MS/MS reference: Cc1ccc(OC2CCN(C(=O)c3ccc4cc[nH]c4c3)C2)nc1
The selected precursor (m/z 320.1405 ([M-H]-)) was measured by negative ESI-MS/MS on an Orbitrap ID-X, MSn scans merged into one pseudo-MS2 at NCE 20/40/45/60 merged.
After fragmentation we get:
mz,intensity,formula
66.0348,5,C4H4N-
107.0377,2,C6H5NO-
108.0454,46,C6H6NO-
114.0350,34,C8H4N-
115.0428,73,C8H5N-
116.0506,15,C8H6N-
141.0458,2,C9H5N2-
143.0378,7,C9H5NO-
144.0456,2,C9H6NO-
155.0616,2,C10H7N2-
211.0874,100,C13H11N2O-
320.1402,22,C19H18N3O2-
